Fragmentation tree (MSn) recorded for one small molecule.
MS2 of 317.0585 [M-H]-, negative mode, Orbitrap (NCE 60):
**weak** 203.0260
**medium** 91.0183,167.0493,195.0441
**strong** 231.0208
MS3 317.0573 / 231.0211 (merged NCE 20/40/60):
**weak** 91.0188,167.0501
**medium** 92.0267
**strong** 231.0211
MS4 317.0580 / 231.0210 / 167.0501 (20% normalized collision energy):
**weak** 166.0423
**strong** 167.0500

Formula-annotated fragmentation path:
C17H14ClO4-, minus C4H6O2 gives C13H8ClO2-, minus CHClO gives C12H7O-
{"formula": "C17H15ClO4", "smiles": "CC(C)(Oc1ccc(C(=O)c2ccc(Cl)cc2)cc1)C(=O)O", "name": "Fenofibric acid"}
